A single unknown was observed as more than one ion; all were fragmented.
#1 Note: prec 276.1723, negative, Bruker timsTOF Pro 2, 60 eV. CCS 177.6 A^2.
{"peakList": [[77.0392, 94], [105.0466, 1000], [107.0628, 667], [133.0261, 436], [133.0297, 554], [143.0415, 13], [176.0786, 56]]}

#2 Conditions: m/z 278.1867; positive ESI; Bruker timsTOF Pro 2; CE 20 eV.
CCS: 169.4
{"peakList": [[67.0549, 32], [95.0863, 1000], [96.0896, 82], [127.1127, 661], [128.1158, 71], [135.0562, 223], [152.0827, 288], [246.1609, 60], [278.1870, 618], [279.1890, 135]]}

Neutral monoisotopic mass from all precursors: 277.1796 from 276.1723 as [M-H]-; 277.1794 from 278.1867 as [M+H]+.
Question: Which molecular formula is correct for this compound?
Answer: C15H23N3O2
Question: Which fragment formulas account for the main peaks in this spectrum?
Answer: from the [M+H]+ precursor, 246.1609 C14H20N3O+; 152.0827 C7H10N3O+; 135.0562 C7H7N2O+; 127.1127 C8H15O+; 95.0863 C7H11+
Question: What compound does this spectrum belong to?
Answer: N-(3-methoxy-2,2,3-trimethylcyclobutyl)-1H,4H,5H,6H-cyclopenta[c]pyrazole-3-carboxamide
Question: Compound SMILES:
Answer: COC1(C)CC(NC(=O)c2n[nH]c3c2CCC3)C1(C)C
